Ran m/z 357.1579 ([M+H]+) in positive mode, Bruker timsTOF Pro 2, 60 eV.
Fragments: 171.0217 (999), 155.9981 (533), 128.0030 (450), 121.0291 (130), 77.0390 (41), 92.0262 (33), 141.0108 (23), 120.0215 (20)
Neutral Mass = 356.1503
Precursor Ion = C17H26ClN2O4+
Fragments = 171.0217 C8H8ClO2+, 155.9981 C7H5ClO2+, 128.0030 C6H5ClO+
Diagnostic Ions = 77.0390 = phenyl
Formula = C17H25ClN2O4
Rdbe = 6
Groups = amide; methoxy; tertiary amine; benzene ring; morpholine; aryl chloride
Smiles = C1CN(Cc2cc(Cl)c(OCCC)c(OC)c2)C(C(N)=O)C(C)O1
